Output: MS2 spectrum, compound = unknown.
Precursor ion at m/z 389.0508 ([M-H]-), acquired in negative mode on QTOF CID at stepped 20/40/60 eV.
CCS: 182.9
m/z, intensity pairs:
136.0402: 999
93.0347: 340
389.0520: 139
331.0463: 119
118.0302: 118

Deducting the [M-H]- adduct from the precursor gives 389.0508 + 1.0073 = 390.0581 Da.
Allowing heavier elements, C18H19BrN2O3 fits at +0.4 ppm (RDBE 10).
Main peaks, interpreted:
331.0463 C16H16BrN2O-, loss of C2H2O2
136.0402 C7H6NO2-, loss of C11H12BrNO
118.0302 C7H4NO-, loss of C11H14BrNO2
93.0347 C6H5O-, loss of C12H13BrN2O2
The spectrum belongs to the C18H19BrN2O3 compound CCC(NC(=O)COc1ccc(C(N)=O)cc1)c1ccc(Br)cc1.
Record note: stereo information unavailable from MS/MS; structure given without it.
